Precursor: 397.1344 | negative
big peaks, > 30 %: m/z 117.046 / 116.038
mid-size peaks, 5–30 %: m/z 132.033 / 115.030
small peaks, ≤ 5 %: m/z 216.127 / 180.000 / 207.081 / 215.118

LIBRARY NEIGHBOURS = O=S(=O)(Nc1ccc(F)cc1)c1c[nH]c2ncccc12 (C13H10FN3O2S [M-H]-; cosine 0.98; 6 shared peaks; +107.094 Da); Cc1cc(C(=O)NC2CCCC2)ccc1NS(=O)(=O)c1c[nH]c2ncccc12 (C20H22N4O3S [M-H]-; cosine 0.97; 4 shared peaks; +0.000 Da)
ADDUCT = [M-H]-
CANDIDATE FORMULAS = C15H25F2N2O6P (-0.4 ppm), C20H22N4O3S (+1.0 ppm), C17H29ClFO5P (-2.1 ppm), C19H27ClN2O3S (-3.6 ppm), C11H23ClF4N6O3 (-9.9 ppm); 147 CHNOPSFCl formulas within 10 ppm
FORMULA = C20H22N4O3S
SMILES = c1ccc2c(S(=O)(=O)Nc3ccc(C(=O)N4CCCCC4C)cc3)c[nH]c2n1
INSTRUMENT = Bruker timsTOF Pro 2
COLLISION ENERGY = 60 eV
CCS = 184.6
